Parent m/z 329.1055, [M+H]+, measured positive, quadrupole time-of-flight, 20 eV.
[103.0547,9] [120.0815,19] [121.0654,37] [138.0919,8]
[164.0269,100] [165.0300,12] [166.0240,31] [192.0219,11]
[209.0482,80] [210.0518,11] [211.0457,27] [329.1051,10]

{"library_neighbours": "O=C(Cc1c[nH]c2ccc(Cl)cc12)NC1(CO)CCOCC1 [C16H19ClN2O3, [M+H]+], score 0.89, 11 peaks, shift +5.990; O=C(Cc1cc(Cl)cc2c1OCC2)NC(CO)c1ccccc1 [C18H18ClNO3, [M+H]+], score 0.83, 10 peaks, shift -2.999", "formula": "C18H17ClN2O2", "groups": "amide, alcohol, benzene ring, indole, aryl chloride", "smiles": "O=C(Cc1c[nH]c2ccc(Cl)cc12)NC(CO)c1ccccc1", "name": "2-(5-chloro-1H-indol-3-yl)-N-(2-hydroxy-1-phenylethyl)acetamide"}
